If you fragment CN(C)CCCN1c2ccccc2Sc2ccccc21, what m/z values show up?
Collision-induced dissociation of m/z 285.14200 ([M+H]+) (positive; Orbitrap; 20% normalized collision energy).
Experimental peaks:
58.06488/20 | 86.09606/100 | 212.05313/3 | 240.08436/2 | 285.14240/26
